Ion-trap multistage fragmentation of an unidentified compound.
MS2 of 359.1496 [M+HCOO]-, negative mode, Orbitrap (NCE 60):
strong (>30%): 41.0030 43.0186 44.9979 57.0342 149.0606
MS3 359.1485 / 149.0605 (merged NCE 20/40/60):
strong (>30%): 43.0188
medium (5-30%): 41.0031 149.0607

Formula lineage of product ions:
C20H23O6-, minus C11H14O4 gives C9H9O2-
Formula: C19H22O4
Np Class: Shikimates and Phenylpropanoids; Diarylheptanoids; Linear diarylheptanoids
Smiles: O=C(CCc1ccc(O)cc1)CC(O)CCc1ccc(O)cc1
Name: Platyphyllonol
Main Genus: Alnus
